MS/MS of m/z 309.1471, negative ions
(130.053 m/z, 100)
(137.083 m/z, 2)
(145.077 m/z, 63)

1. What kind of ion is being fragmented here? [M-H]-
2. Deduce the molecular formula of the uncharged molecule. C16H18N6O
3. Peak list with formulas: 145.077 C9H9N2-; 130.053 C8H6N2-
4. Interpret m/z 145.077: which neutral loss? C7H8N4O
5. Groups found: urea, benzene ring, indole
6. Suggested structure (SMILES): Cn1ccc2ccc(NC(=O)NC3CCc4ncnn4C3)cc21
7. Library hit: 3-(1-methyl-1H-indol-6-yl)-1-{5H,6H,7H,8H-[1,2,4]triazolo[1,5-a]pyridin-6-yl}urea
8. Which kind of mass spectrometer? Bruker timsTOF Pro 2
9. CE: 40 eV
10. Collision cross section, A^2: 179.3
